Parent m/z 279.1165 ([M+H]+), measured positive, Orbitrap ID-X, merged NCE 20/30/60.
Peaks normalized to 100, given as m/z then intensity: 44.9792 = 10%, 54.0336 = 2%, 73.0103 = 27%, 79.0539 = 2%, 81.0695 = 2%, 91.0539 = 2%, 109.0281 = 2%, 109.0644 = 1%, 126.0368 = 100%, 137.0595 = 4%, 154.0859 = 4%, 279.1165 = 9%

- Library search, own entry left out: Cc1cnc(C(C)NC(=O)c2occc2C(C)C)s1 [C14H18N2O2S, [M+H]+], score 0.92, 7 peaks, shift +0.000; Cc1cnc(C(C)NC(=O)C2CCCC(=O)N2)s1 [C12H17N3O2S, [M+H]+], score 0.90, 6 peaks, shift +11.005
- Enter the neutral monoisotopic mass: 278.1089
- Candidate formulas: C14H18N2O2S (+1.2 ppm), C13H20ClFO3 (+2.6 ppm), C9H19ClN6S (+4.2 ppm), C11H16F6O (-4.7 ppm), C12H23O3PS (-4.8 ppm); 13 CHNOPSFCl formulas within 5 ppm
- Molecular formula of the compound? C14H18N2O2S
- Note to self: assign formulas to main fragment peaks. 154.0859 C8H12NO2+; 137.0595 C8H9O2+; 126.0368 C6H8NS+
- SMILES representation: o1ccc(C(C)C)c1C(=O)NC(C)c1nc(C)cs1
